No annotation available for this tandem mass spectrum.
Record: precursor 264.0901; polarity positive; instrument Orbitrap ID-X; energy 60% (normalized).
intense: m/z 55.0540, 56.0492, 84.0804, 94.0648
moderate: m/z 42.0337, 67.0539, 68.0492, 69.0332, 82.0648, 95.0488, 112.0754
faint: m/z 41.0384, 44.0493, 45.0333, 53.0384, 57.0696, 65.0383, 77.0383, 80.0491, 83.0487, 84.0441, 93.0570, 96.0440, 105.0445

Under [M+H]+, neutral M equals 264.0901 - 1.0073 = 263.0828 Da.
formula_candidates=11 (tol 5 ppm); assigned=C13H14ClN3O; error=+1.1 ppm; rdbe=8
Explained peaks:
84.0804 C5H10N+, loss of C8H5ClN2O; tetrahydropyridinium (piperidine type)
82.0648 C5H8N+, loss of C8H7ClN2O
68.0492 C4H6N+, loss of C9H9ClN2O
67.0539 C5H7+, loss of C8H8ClN3O
56.0492 C3H6N+, loss of C10H9ClN2O
55.0540 C4H7+, loss of C9H8ClN3O
53.0384 C4H5+, loss of C9H10ClN3O
42.0337 C2H4N+, loss of C11H11ClN2O
Best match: Clc1ccc(-c2noc(C3CCNCC3)n2)cc1 [C13H14ClN3O]
